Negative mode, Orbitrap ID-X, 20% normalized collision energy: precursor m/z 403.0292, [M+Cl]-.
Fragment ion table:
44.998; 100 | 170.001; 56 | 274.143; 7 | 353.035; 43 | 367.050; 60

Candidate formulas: C16H17ClN2O4S (+0.1 ppm), C19H14Cl2N4 (+0.7 ppm), C15H14F5O3P (-0.7 ppm), C10H21FO9S2 (-3.5 ppm); 89 CHNOPSFCl formulas within 5 ppm
Molecular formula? C16H17ClN2O4S
Formula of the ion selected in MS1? C16H17Cl2N2O4S-
Single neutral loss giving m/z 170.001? C9H12ClNO2S
